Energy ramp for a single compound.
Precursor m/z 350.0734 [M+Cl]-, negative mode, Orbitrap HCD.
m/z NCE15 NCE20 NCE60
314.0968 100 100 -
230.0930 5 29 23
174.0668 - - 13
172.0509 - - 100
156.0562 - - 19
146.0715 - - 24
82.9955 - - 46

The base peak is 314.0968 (C16H16N3O2S-) when the collision energy is low and 172.0509 (C9H6N3O-) when it is high.
What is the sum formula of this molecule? C16H17N3O2S. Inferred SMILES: O=C(Cn1c(NCCCO)nc2ccccc21)c1cccs1. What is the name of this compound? 2-{2-[(3-hydroxypropyl)amino]-1H-benzimidazol-1-yl}-1-(2-thienyl)ethanone.
